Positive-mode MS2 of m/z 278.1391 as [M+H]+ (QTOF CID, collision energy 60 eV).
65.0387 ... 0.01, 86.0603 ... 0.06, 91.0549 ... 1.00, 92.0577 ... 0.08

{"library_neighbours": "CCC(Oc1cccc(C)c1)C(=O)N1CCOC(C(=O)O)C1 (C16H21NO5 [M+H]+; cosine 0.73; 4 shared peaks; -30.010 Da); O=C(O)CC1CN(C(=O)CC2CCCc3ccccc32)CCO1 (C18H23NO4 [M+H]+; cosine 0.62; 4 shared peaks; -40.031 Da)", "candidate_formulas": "C15H19NO4 (+1.5 ppm), C12H20FNO5 (-2.6 ppm), C10H20ClN5O2 (+4.6 ppm), C9H20N5O3P (+5.2 ppm); 15 CHNOPSFCl formulas within 10 ppm", "formula": "C15H19NO4", "fragments": "91.0549 C7H7+, 86.0603 C4H8NO+", "diagnostic_ions": "91.0549 = benzyl/tropylium", "rdbe": "7", "groups": "carboxylic acid, amide, benzene ring, morpholine", "smiles": "CCC(C(=O)N1CCOCC1C(=O)O)c1ccccc1"}
